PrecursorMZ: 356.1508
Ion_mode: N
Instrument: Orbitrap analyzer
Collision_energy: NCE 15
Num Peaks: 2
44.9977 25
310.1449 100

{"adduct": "[M+HCOO]-", "neutral_mass": "311.1521", "candidate_formulas": "C19H21NO3 (+1.5 ppm), C17H23F2NS (+2.2 ppm), C13H22N5O2P (+4.8 ppm); 14 CHNOPSFCl formulas within 5 ppm", "formula": "C19H21NO3", "fragments": "310.1449 C19H20NO3-", "neutral_losses": "CH2O2 (formic acid from the adduct) to 310.1449", "rdbe": "10", "smiles": "O=C(NCC1(O)CCOCC1)c1ccc(-c2ccccc2)cc1"}
